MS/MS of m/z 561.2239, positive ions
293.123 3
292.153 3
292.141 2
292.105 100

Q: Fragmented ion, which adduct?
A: [2M+Na]+
Q: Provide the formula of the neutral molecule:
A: C15H15N3O2
Q: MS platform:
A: Bruker timsTOF Pro 2
Q: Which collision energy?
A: 20 eV
Q: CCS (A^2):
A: 270.6
